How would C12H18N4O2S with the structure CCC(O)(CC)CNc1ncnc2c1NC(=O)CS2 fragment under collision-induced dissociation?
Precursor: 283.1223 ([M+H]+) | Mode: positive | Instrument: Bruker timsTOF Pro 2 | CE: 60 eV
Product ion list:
above 30% of base peak: m/z 109.040,119.036 [C5H3N4+],141.023 [C4H5N4S+],153.023 [C5H5N4S+]
5-30%: m/z 87.001,92.025 [C4H2N3+],111.002 [C4H3N2S+],114.013,126.013 [C4H4N3S+],155.039 [C5H7N4S+],179.039 [C7H7N4S+],183.034 [C6H7N4OS+]
